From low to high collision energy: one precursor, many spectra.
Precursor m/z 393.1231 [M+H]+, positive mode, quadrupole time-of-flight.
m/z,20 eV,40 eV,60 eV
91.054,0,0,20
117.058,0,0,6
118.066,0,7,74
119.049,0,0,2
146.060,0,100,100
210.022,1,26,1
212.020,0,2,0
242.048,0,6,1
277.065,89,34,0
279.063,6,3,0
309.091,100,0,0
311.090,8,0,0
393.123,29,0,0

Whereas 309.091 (C14H17N2O4S+) is the most intense fragment under gentle conditions, 146.060 (C9H8NO+) prevails under harsh ones.
fragments: 309.091 C14H17N2O4S+, 277.065 C13H13N2O3S+, 210.022 C9H8NO3S+, 146.060 C9H8NO+, 118.066 C8H8N+, 91.054 C7H7+
formula: C17H20N4O5S
smiles: COC1CC(c2nc(C)no2)N(S(=O)(=O)c2ccc3c(c2)C(=O)NCC3)C1
